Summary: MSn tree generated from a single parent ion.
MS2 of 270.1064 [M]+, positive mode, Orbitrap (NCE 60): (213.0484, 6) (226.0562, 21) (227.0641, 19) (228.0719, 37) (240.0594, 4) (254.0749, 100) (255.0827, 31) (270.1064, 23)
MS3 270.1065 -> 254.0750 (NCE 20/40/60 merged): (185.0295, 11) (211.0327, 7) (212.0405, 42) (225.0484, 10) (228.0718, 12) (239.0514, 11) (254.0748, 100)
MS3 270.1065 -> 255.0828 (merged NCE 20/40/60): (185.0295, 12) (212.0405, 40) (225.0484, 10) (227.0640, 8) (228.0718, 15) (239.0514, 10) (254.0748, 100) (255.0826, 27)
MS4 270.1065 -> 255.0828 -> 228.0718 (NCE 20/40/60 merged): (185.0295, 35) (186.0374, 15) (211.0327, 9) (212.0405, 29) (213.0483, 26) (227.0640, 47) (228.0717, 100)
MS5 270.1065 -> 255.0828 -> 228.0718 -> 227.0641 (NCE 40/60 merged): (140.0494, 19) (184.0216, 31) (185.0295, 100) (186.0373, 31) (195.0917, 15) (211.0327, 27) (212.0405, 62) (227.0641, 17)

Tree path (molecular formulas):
C15H16N3S+ -(CH4)-> C14H12N3S+
C15H16N3S+ -(CH3)-> C14H13N3S+ -(CHN)-> C13H12N2S+ -(H)-> C13H11N2S+
Question: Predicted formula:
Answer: C15H16N3S+
Question: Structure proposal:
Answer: CNc1ccc2nc3ccc(=[N+](C)C)cc-3sc2c1
